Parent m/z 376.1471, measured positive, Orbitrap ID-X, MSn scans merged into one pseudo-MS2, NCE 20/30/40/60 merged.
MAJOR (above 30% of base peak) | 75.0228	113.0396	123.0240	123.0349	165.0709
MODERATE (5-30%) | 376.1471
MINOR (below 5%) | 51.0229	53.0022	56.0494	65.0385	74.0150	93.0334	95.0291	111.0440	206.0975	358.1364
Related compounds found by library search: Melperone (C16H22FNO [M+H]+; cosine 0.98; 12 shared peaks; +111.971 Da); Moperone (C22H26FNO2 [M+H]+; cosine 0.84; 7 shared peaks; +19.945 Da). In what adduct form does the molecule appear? [M+H]+. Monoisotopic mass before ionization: 375.1401. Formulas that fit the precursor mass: C21H23ClFNO2 (-0.8 ppm), C22H21N3OS (-1.9 ppm), C16H20F3N3O4 (-2.0 ppm), C13H20F2N7O2P (+3.8 ppm); 48 CHNOPSFCl formulas within 5 ppm. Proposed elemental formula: C21H23ClFNO2. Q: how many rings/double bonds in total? 10. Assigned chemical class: Organic oxygen compounds > Organooxygen compounds > Carbonyl compounds. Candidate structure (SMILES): O=C(CCCN1CCC(O)(c2ccc(Cl)cc2)CC1)c1ccc(F)cc1. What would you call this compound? haloperidol.
